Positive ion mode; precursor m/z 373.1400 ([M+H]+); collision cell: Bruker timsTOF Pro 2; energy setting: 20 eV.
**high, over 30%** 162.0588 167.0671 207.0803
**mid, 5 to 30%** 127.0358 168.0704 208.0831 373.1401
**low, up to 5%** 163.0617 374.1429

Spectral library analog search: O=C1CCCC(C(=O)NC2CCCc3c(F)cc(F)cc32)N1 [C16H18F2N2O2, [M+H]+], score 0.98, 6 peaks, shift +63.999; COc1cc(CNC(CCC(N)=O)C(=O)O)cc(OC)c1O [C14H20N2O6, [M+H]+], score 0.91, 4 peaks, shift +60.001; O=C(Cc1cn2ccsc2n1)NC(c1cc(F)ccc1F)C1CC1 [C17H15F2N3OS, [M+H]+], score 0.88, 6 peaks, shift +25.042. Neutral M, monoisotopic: 372.1319. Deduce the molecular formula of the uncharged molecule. C17H22F2N2O3S. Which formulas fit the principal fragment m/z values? 167.0671 C10H9F2+; 162.0588 C6H12NO2S+; 127.0358 C7H5F2+. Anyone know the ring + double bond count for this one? 7. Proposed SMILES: C1(NC(=O)CN(C)C2CCS(=O)(=O)C2)(c2c(F)cccc2F)CCC1.
